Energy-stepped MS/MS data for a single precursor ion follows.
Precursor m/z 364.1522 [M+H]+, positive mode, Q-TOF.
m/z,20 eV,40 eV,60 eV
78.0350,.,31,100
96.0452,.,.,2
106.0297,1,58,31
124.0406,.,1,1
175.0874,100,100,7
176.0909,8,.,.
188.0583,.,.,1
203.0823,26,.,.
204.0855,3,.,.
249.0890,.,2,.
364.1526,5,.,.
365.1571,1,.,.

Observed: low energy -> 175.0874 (C10H11N2O+) base peak; high energy -> 78.0350 (C5H4N+) base peak.
Q: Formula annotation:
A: C18H17N7O2
Q: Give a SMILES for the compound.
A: O=C(Nc1cnn(-c2ncccn2)c1)C1CCCN1C(=O)c1ccccn1
